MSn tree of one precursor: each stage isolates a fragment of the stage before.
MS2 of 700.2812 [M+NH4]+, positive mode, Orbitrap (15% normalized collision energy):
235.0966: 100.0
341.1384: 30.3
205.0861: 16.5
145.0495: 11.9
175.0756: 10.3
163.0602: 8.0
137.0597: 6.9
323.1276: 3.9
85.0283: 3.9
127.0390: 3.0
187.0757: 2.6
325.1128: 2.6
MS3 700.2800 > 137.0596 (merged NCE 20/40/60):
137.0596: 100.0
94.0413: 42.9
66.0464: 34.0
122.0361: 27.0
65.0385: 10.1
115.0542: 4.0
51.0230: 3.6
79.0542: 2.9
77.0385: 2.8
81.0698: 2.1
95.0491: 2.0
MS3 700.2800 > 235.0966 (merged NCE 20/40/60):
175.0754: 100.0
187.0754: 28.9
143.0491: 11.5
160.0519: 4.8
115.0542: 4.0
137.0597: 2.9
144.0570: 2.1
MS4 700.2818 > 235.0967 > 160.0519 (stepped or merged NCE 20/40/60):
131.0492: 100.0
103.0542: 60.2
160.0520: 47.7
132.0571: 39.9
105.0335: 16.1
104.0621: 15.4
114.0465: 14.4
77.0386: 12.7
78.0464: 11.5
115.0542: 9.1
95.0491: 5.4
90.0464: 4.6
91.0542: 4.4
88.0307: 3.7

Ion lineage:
C32H46NO16+ -(C24H37NO14)-> C8H9O2+
C32H46NO16+ -(C19H31NO12)-> C13H15O4+ -(C3H7O2)-> C10H8O2+
Q: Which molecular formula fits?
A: C32H42O16
Q: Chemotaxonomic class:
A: Lignans, neolignans and related compounds > Lignan glycosides
Q: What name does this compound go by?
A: Pinoresinol diglucoside
Q: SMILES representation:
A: COc1cc(C2OCC3C(c4ccc(OC5OC(CO)C(O)C(O)C5O)c(OC)c4)OCC23)ccc1OC1OC(CO)C(O)C(O)C1O
